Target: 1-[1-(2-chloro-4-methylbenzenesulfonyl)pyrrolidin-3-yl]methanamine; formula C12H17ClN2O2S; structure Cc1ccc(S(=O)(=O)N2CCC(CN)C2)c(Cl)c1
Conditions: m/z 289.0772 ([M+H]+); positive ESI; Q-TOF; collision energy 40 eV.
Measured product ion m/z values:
strong (>30%): 125.0158 [C7H6Cl+] 188.9779 [C7H6ClO2S+]
medium (5-30%): 82.0654 [C5H8N+] 83.0729 [C5H9N+] 89.0387 [C7H5+] 141.0108 153.0220
weak (<5%): 98.9998 113.0155 [C6H6Cl+]
